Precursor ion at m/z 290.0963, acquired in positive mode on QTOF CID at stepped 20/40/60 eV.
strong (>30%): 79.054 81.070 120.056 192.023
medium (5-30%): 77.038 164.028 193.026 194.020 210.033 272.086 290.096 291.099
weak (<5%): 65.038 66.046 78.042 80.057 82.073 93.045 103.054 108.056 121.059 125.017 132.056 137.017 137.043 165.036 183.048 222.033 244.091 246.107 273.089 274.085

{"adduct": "[M+H]+", "candidate_formulas": "C9H18F2NO5P (-0.1 ppm), C14H15N3O2S (+1.8 ppm), C11H13F2N3O4 (+5.6 ppm), C8H17F2N3O4S (-6.1 ppm), C11H19N3O2S2 (-9.8 ppm); 40 CHNOPSFCl formulas within 10 ppm", "formula": "C14H15N3O2S", "smiles": "Cn1cc(-c2nc(C(=O)OC3(C4CC4)CC3)cs2)cn1", "name": "[1,1'-bi(cyclopropane)]-1-yl 2-(1-methyl-1H-pyrazol-4-yl)-1,3-thiazole-4-carboxylate"}
